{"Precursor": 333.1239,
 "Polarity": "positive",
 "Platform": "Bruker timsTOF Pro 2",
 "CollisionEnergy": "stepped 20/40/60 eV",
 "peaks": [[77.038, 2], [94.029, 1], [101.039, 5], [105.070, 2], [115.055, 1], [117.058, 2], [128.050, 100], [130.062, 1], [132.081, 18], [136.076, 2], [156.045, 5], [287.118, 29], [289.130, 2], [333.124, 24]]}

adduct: [M+H]+
candidate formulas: C20H16N2O3 (+1.6 ppm), C18H18F2N2S (+2.3 ppm), C14H24ClF3OS (-6.7 ppm), C13H27ClFO2PS (+7.3 ppm), C8H22FN6O3PS (-8.9 ppm); 73 CHNOPSFCl formulas within 10 ppm
formula: C20H16N2O3
fragments: 287.118 C19H15N2O+; 156.045 C10H6NO+; 132.081 C9H10N+; 128.050 C9H6N+; 101.039 C8H5+
neutral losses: CH2O2 (formic acid (or H2O + CO)) to 287.118
groups: carboxylic acid, amide, benzene ring, pyridine
smiles: O=C(O)C1c2ccccc2CCN1C(=O)c1ccc2ccccc2n1
